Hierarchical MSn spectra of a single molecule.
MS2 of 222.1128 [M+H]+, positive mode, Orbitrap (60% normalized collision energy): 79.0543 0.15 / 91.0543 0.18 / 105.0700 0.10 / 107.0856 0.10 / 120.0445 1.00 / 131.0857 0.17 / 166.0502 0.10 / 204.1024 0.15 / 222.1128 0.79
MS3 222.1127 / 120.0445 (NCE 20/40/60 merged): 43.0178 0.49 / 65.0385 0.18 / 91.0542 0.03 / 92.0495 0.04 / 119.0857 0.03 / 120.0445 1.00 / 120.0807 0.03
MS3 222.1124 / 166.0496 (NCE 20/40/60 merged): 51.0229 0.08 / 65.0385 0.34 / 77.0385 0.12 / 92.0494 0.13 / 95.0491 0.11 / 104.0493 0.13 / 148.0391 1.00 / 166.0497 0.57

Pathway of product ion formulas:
C12H16NO3+, minus C5H10O2 gives C7H6NO+
C12H16NO3+, minus C4H8 gives C8H8NO3+
Q: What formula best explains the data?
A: C12H15NO3
Q: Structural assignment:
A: CC1(C)CCc2[nH]c(=O)c(C(=O)O)cc2C1
